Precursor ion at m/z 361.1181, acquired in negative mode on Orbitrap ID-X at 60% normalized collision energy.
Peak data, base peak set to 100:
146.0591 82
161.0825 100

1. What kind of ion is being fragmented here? [M+Cl]-
2. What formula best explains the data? C16H18N6O2
3. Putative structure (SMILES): COc1ncccc1CNC(=O)Nc1cnc2c(c1)c(C)nn2C
